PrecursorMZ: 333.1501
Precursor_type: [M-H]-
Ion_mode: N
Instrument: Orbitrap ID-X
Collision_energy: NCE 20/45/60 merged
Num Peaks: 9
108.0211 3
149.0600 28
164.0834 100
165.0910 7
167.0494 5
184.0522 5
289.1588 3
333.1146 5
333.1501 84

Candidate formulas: C15H22N6OS (-0.6 ppm), C22H22O3 (+1.4 ppm), C16H23N4O2P (+4.5 ppm); 22 CHNOPSFCl formulas within 5 ppm
Deduce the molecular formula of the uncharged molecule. C22H22O3
Molecular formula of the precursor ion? C22H21O3-
Molecular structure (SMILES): CC(C)(C)c1cc(OC(=O)Cc2cccc3ccccc23)ccc1O
